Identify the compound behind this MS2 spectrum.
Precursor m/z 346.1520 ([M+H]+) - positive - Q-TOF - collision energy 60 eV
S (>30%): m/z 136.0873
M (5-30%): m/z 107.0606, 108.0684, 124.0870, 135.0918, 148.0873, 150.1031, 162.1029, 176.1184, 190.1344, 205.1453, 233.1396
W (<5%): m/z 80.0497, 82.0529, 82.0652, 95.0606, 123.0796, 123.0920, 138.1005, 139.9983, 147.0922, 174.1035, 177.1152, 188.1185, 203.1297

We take [M+H]+, so the intact neutral weighs 346.1520 - 1.0073 = 345.1447 Da.
formula_candidates=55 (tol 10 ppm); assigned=C16H19N5O4; error=+3.0 ppm; rdbe=10
Observed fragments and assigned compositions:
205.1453 C11H17N4+, loss of C5H3NO4
190.1344 C11H16N3+, loss of C5H4N2O4
150.1031 C8H12N3+, loss of C8H8N2O4
148.0873 C8H10N3+, loss of C8H10N2O4
136.0873 C7H10N3+, loss of C9H10N2O4
124.0870 C6H10N3+, loss of C10H10N2O4
108.0684 C6H8N2+, loss of C10H12N3O4
The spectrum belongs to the C16H19N5O4 compound Cc1cc(N2CCC(NC(=O)c3ccc([N+](=O)[O-])o3)CC2)nc(C)n1.
